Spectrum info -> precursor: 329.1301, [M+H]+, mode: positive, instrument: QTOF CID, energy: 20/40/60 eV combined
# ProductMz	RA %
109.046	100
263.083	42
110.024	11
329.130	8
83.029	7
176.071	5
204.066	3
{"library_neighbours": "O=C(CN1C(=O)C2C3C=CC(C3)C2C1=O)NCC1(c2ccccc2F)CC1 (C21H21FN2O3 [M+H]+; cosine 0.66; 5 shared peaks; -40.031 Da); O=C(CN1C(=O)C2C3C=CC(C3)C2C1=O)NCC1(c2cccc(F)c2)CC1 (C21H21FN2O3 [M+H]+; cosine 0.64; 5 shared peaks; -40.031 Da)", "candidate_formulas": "C18H17FN2O3 (+1.5 ppm), C13H18ClFN6O (+4.1 ppm), C15H21FN2O3S (-8.7 ppm); 58 CHNOPSFCl formulas within 10 ppm", "formula": "C18H17FN2O3", "diagnostic_ions": "109.046 = fluorobenzyl", "smiles": "O=C(CN1C(=O)C2C3C=CC(C3)C2C1=O)NCc1cccc(F)c1"}
